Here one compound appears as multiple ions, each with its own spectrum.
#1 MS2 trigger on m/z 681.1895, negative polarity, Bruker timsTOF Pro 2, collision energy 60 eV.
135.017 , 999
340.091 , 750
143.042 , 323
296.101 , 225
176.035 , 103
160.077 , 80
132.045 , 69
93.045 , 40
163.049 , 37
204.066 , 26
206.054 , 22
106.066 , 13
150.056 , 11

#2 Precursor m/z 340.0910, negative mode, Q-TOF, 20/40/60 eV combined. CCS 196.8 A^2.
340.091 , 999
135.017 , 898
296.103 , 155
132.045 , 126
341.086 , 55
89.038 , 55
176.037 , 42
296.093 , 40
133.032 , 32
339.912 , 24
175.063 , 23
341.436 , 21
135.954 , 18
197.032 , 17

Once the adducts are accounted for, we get 341.0984 from 681.1895 as [2M-H]-, 341.0983 from 340.0910 as [M-H]-.
- Neutral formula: C15H14F3N3O3
- Identify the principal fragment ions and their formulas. from the [M-H]- precursor, 296.103 C14H13F3N3O-, 176.037 C9H6NO3-, 135.017 C4H2F3N2-, 132.045 C8H6NO-
- Candidate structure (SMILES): Cc1ccc(NC(=O)C(C)n2ccc(C(F)(F)F)n2)cc1C(=O)O
